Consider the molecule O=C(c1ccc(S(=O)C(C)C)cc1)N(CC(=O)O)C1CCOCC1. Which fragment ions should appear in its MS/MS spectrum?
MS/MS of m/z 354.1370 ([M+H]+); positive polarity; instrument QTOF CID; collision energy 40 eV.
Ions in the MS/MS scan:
strong (>30%): 153.001 [C7H5O2S+]
medium (5-30%): 83.049 [C5H7O+] 125.006 [C6H5OS+] 154.997
weak (<5%): 97.011 [C5H5S+] 105.034 [C7H5O+] 122.990 [C6H3OS+] 137.006 [C7H5OS+]
CCS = 187.9
